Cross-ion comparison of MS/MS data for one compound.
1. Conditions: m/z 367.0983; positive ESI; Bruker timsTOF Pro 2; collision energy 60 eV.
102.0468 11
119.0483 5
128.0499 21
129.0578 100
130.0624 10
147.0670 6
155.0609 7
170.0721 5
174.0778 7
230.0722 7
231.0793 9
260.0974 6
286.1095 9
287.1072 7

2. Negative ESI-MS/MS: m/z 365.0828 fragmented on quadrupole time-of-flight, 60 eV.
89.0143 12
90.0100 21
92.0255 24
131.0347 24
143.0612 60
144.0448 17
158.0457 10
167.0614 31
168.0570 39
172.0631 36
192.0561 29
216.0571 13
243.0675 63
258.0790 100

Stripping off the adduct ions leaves 366.0910 from 367.0983 as [M+H]+, 366.0901 from 365.0828 as [M-H]-.
1. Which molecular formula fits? C17H14N6O2S
2. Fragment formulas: from the [M-H]- precursor, 172.0631 C8H6N5-, 158.0457 C7H4N5-, 92.0255 C4H2N3-, 90.0100 C4N3-
3. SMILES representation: Cn1cc(-c2ccnc(NS(=O)(=O)c3cccc4cnccc34)n2)cn1
4. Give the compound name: N-[4-(1-methyl-1H-pyrazol-4-yl)pyrimidin-2-yl]isoquinoline-5-sulfonamide
